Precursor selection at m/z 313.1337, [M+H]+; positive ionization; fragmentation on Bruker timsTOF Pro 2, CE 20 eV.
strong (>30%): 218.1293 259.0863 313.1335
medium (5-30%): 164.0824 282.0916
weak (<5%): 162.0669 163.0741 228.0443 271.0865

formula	C13H20N4O3S
smiles	N1(c2nccnc2OC2CCC2)CCC(S(=O)(=O)NC)C1
